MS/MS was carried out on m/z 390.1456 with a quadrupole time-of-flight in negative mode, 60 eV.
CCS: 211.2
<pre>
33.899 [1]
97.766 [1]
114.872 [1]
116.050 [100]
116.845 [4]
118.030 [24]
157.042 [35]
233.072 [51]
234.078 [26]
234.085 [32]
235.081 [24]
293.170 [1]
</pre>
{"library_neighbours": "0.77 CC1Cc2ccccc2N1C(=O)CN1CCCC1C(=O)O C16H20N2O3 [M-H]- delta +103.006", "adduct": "[M-H]-", "formula": "C22H21N3O4", "fragments": "233.072 C15H9N2O-", "name": "1-[3-(4-methoxyphenyl)-1-phenyl-1H-pyrazole-4-carbonyl]pyrrolidine-3-carboxylic acid", "smiles": "COc1ccc(-c2nn(-c3ccccc3)cc2C(=O)N2CCC(C(=O)O)C2)cc1"}
